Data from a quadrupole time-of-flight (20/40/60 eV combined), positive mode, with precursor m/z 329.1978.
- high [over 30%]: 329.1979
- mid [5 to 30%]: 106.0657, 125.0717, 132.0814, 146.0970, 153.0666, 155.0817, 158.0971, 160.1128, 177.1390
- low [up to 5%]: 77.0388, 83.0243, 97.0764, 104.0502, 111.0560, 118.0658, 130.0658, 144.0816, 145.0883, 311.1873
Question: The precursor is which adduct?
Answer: [M+H]+
Question: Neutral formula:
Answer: C18H24N4O2
Question: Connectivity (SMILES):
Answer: Cc1noc(CCCC(=O)NCC2CCN(c3ccccc3)C2)n1
